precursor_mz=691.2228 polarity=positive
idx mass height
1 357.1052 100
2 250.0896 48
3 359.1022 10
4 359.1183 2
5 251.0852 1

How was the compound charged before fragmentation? [2M+Na]+. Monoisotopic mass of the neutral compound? 334.1163. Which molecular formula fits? C14H20F2N2O3S. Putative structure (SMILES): CCCCC(=O)Nc1cc(NS(=O)(=O)CCC)c(F)cc1F. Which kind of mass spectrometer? Bruker timsTOF Pro 2. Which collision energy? 60 eV. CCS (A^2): 246.7.
